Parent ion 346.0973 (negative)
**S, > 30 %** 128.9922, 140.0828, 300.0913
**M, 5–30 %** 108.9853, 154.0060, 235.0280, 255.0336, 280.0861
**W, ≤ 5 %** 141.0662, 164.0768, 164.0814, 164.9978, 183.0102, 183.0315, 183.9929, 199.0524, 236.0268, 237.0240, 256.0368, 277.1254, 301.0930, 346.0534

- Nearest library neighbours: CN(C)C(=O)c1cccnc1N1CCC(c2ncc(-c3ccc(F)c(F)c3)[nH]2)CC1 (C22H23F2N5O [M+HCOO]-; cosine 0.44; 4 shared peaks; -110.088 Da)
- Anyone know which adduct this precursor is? [M+HCOO]-
- So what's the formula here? C13H17ClFN3O2
- Identify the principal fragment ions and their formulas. 300.0913 C13H16ClFN3O2-, 280.0861 C13H15ClN3O2-, 235.0280 C11H8ClN2O2-, 140.0828 C6H10N3O-, 128.9922 C6H3ClF-, 108.9853 C6H2Cl-
- Contained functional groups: amide; urea; benzene ring; aryl fluoride; aryl chloride
- Structure, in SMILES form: CC(NC(=O)NCc1ccc(Cl)cc1F)C(=O)N(C)C
- Which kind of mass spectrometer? Bruker timsTOF Pro 2
- CE: stepped 20/40/60 eV
- Collision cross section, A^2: 179.2
